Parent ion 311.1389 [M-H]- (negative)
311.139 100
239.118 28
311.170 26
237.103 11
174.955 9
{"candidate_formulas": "C13H29ClN2S2 (+0.3 ppm), C15H24ClF3O (-1.9 ppm), C18H20N2O3 (-3.9 ppm); 19 CHNOPSFCl formulas within 5 ppm", "formula": "C18H20N2O3", "rdbe": "10", "smiles": "O=C(O)CCN1CCN(C(=O)c2cccc3ccccc23)CC1", "instrument": "Orbitrap ID-X", "collision_energy": "NCE 20%"}
